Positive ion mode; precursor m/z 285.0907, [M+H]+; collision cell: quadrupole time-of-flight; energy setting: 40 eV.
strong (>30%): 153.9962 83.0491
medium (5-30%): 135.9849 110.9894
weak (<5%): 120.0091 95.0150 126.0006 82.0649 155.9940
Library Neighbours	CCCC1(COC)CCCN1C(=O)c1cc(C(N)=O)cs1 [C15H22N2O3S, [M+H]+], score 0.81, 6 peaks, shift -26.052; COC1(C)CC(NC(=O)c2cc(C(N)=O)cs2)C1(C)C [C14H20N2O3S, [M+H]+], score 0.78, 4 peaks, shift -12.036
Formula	C12H16N2O4S
Precursor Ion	C12H17N2O4S+
Smiles	COC1(CNC(=O)c2cc(C(N)=O)cs2)CCOC1
